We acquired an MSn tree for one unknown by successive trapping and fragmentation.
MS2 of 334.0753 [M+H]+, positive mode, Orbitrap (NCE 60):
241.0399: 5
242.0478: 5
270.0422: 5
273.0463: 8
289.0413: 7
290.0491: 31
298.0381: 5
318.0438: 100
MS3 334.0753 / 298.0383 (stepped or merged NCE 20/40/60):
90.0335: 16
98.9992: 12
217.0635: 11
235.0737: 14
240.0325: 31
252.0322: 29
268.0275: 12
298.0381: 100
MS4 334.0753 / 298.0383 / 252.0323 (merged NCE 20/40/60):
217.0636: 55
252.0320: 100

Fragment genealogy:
C16H14ClFN3O2+, minus CH5F gives C15H9ClN3O2+, minus CH2O2 gives C14H7ClN3+
- Which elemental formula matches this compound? C16H13ClFN3O2
- Class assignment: Benzodiazines
- Output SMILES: COc1cc2ncnc(Nc3ccc(Cl)cc3F)c2cc1OC
